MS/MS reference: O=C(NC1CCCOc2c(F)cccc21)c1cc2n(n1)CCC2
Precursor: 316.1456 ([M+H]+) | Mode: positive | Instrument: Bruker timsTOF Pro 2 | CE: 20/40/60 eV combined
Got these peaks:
135.056	100	C7H7N2O+
165.072	38	C10H10FO+
152.082	34
125.040	12	C7H6FO+
117.070	10	C9H9+
109.045	9	C7H6F+
145.066	7
115.055	6	C9H7+
150.048	3
77.039	3	C6H5+
91.055	2	C7H7+
Collision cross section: 251.4
